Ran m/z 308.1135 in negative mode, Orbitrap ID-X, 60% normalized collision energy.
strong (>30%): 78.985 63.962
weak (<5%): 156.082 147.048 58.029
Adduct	[M-H]-
Formula	C13H21F2NO3S
Smiles	O=C(CS(=O)(=O)C1CCCC1)NC1CCC(F)(F)CC1
Name	2-(cyclopentanesulfonyl)-N-(4,4-difluorocyclohexyl)acetamide
